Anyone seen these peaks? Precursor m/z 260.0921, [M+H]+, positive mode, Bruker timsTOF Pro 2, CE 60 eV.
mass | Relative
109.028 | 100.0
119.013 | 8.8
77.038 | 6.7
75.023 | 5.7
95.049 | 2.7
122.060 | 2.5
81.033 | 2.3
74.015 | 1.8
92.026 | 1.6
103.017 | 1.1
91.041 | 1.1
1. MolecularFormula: C14H13NO4
2. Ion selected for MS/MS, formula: C14H14NO4+
3. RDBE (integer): 9
4. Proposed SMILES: COC(=O)c1ccc(NC(=O)c2ccc(C)o2)cc1
